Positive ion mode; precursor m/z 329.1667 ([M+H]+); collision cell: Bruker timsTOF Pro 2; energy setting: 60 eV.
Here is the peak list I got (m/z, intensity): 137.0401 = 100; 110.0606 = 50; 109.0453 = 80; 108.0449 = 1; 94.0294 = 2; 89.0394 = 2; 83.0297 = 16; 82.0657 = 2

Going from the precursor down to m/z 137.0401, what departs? C11H16N2O
Elemental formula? C19H21FN2O2
Annotated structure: c1cc(OC2CCN(C(=O)c3cc(C)ccc3F)CC2)c(C)cn1
